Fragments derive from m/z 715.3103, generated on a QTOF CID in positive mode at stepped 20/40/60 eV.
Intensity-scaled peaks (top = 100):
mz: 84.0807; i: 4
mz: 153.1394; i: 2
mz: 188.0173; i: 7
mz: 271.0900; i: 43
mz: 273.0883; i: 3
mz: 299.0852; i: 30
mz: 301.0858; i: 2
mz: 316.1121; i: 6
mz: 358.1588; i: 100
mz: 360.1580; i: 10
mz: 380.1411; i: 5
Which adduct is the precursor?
[2M+H]+
Give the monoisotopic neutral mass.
357.1511
Predicted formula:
C19H23N3O2S
Identify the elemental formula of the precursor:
C38H47N6O4S2+
Note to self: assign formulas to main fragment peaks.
299.0852 C16H15N2O2S+; 271.0900 C15H15N2OS+; 188.0173 C10H6NOS+; 84.0807 C5H10N+
In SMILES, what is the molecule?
CC(C)N1C(=O)CN(C(=O)c2nc(-c3ccccc3)cs2)CC1(C)C
Which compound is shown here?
6,6-dimethyl-4-(4-phenyl-1,3-thiazole-2-carbonyl)-1-(propan-2-yl)piperazin-2-one
